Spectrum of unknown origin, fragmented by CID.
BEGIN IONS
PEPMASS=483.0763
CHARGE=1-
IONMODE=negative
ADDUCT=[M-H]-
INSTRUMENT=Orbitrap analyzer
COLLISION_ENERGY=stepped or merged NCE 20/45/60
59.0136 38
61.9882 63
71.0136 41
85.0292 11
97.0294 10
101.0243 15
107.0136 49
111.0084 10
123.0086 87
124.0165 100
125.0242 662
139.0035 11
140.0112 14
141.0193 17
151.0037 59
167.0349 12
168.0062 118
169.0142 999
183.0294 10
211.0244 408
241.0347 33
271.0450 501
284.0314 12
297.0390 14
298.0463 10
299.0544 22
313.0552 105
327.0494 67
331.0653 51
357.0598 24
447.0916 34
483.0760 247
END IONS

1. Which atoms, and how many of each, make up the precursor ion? C20H19O14-
2. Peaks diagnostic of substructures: 169.0142 = gallate
3. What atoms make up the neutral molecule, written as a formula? C20H20O14
4. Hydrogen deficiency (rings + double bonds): 11
5. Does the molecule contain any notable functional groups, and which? ester; phenol; alcohol; glycoside; benzene ring
6. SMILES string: O=C(OCC1OC(OC(=O)c2cc(O)c(O)c(O)c2)C(O)C(O)C1O)c1cc(O)c(O)c(O)c1
7. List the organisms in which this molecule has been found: Phyllanthus emblica, Terminalia chebula, among others
